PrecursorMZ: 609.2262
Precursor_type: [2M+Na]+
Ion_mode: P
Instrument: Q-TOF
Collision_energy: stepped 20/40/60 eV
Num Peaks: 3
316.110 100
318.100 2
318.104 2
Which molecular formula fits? C14H19N3O2S
Calculated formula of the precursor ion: C28H38N6NaO4S2+
